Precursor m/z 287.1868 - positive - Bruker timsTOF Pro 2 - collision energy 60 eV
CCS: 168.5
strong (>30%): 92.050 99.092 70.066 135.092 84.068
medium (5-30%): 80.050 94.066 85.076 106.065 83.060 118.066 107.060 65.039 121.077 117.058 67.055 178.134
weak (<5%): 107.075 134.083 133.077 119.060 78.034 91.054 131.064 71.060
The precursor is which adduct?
[M+H]+
Formulas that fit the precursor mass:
C8H24ClFN8 (-0.4 ppm), C16H22N4O (+0.6 ppm), C13H23FN4O2 (-3.4 ppm), C15H27ClN2O (-5.8 ppm); 11 CHNOPSFCl formulas within 10 ppm
Composition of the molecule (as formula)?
C16H22N4O
Neutral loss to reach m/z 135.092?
C8H12N2O
What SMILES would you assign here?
c1ccnc(CN2CCN(C(=O)NC3CC=CC3)CC2)c1
